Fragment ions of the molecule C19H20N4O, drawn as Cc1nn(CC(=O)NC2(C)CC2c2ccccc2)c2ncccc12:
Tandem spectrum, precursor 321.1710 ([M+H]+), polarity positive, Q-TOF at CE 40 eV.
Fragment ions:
mz,intensity
146.072,100
91.055,11
131.086,8
134.072,7
119.061,6
92.051,5
117.058,5
129.046,3
148.113,2
CCS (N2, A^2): 183.4
